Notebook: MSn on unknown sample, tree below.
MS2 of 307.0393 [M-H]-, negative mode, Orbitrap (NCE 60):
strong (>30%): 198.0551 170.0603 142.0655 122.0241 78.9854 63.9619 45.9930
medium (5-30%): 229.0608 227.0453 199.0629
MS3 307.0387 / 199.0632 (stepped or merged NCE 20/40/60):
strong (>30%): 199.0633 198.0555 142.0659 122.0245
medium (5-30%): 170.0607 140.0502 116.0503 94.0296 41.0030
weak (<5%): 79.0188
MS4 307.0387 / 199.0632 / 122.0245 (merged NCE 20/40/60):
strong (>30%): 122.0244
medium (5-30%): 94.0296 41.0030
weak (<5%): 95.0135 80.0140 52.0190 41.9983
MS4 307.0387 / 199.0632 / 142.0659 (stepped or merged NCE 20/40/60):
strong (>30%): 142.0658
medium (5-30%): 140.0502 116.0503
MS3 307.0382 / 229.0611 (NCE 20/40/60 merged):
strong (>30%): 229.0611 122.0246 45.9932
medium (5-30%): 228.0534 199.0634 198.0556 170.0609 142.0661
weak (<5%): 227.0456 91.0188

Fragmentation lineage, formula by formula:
C13H11N2O5S-, minus CH2NO3S gives C12H9NO2-, minus C6H5 gives C6H4NO2-
C13H11N2O5S-, minus CH2O2S gives C12H9N2O3-
Which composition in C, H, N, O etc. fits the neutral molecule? C13H12N2O5S
Chemical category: Benzene and substituted derivatives / Diphenylethers
What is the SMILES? CS(=O)(=O)Nc1ccc([N+](=O)[O-])cc1Oc1ccccc1
So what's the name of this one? nimesulide
